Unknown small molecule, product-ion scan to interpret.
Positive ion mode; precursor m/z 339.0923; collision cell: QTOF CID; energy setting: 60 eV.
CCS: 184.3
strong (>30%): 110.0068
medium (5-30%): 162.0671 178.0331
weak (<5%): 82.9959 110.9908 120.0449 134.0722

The [M+H]+ assignment implies a neutral mass of 339.0923 - 1.0073 = 338.0850 Da.
Of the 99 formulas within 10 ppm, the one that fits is C17H14N4O2S (+3.8 ppm, RDBE 13).
Top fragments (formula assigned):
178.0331 C9H8NOS+, loss of C8H7N3O
162.0671 C8H8N3O+, loss of C9H7NOS
These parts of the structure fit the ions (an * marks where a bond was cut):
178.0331 *Cc1nc(-c2cccs2)oc1C
162.0671 *Oc1ccccc1-c1nnc[nH]1
This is 3-(2-{[5-methyl-2-(thiophen-2-yl)-1,3-oxazol-4-yl]methoxy}phenyl)-4H-1,2,4-triazole (C17H14N4O2S): Cc1oc(-c2cccs2)nc1COc1ccccc1-c1nnc[nH]1
